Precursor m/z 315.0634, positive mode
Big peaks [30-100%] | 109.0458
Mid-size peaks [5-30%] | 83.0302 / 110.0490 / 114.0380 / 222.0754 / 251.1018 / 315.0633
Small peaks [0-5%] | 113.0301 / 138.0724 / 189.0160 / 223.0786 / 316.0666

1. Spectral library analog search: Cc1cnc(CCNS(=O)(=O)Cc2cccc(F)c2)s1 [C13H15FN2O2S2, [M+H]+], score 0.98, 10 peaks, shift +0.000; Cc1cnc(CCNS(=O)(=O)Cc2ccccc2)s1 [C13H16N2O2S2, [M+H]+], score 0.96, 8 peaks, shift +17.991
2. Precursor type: [M+H]+
3. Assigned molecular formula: C13H15FN2O2S2
4. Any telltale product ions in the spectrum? 109.0458 = fluorobenzyl
5. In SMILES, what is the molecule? Cc1cnc(CCNS(=O)(=O)Cc2ccccc2F)s1
6. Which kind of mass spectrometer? Bruker timsTOF Pro 2
7. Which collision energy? stepped 20/40/60 eV
8. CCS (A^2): 165.7
